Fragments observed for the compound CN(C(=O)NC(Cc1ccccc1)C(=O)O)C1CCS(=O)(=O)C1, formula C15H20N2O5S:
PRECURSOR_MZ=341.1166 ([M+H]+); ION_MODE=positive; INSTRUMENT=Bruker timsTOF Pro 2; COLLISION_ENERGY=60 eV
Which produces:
mass=70.0665;height=999 (C4H8N+)
mass=150.0598;height=935 (C5H12NO2S+)
mass=128.0503;height=906 (C9H6N+)
mass=119.0170;height=643 (C4H7O2S+)
mass=103.0553;height=412 (C8H7+)
mass=120.0820;height=410 (C8H10N+)
mass=146.0612;height=194 (C9H8NO+)
mass=77.0397;height=187 (C6H5+)
mass=91.0548;height=94 (C7H7+)
mass=84.0821;height=80 (C5H10N+)
mass=91.0200;height=61 (C3H7OS+)
mass=229.1355;height=56
mass=119.0739;height=50 (C8H9N+)
mass=114.0391;height=46
mass=93.0700;height=42 (C7H9+)
mass=119.0675;height=39
mass=190.0682;height=34
mass=81.0575;height=33 (C5H7N+)
mass=118.0423;height=28
mass=101.0421;height=26
CCS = 170.8
